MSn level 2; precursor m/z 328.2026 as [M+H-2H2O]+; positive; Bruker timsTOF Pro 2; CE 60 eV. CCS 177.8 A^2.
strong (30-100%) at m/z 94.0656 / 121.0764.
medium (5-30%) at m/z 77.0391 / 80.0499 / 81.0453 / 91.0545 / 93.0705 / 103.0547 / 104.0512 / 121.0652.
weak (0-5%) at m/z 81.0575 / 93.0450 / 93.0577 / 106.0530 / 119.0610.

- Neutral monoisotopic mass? 363.2158
- Annotated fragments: 121.0764 C7H9N2+; 94.0656 C6H8N+; 77.0391 C6H5+
- Which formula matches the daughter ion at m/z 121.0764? C7H9N2+
- Anyone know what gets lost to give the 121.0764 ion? C12H17NO2
- Identify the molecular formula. C19H29N3O4
- Which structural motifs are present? amide; alcohol; pyrrolidine
- What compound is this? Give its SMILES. Cc1cn(C)c(CC(=O)N2CC(O)CC2C)c1C(=O)N1CC(O)CC1C
